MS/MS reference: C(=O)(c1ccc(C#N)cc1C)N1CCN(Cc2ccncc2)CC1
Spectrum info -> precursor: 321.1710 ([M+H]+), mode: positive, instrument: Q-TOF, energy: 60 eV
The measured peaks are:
strong (>30%): 80.0503 [C5H6N+] 89.0393 [C7H5+] 116.0501 [C8H6N+] 144.0457 [C9H6NO+]
medium (5-30%): 93.0579 [C6H7N+] 106.0656 [C7H8N+]
Ion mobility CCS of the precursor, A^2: 195.4
